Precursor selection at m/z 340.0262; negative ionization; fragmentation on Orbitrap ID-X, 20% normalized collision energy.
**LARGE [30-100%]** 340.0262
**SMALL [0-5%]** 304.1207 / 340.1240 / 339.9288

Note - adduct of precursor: [M-H]-. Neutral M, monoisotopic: 341.0333. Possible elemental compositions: C17H8FNO6 (-0.3 ppm), C15H10F3NO3S (+0.4 ppm), C18H12FNOS2 (-2.8 ppm); 56 CHNOPSFCl formulas within 5 ppm. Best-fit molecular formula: C15H10F3NO3S.
